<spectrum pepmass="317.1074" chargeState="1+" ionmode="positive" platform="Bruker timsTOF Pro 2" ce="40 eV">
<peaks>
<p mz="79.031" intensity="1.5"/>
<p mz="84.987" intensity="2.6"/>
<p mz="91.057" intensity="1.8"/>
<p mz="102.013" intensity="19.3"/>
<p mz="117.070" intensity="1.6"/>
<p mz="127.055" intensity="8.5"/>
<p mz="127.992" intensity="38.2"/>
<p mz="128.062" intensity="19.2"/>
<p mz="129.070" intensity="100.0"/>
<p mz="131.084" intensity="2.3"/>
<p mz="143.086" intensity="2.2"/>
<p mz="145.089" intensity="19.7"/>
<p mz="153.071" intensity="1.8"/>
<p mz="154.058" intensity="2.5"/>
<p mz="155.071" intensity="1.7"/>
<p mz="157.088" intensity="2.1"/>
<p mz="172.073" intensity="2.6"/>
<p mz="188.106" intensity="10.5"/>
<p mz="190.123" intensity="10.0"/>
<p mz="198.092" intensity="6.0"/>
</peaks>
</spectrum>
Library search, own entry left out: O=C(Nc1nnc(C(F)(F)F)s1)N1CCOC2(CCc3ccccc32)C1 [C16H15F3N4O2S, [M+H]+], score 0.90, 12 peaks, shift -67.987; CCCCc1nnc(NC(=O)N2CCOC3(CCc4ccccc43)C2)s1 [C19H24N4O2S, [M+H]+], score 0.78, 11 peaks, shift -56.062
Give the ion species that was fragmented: [M+H]+
exact_mass_neutral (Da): 316.0994
Possible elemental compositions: C12H23ClFO4P (-1.7 ppm), C15H16N4O2S (+2.3 ppm), C17H14F2N2O2 (-7.0 ppm); 62 CHNOPSFCl formulas within 10 ppm
Determine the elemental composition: C15H16N4O2S
Which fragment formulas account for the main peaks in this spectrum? 145.089 C10H11N+, 129.070 C10H9+, 127.992 C3H2N3OS+
Name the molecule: N-(1,3,4-thiadiazol-2-yl)-2,3-dihydrospiro[indene-1,2'-morpholine]-4'-carboxamide
Structural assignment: O=C(Nc1nncs1)N1CCOC2(CCc3ccccc32)C1
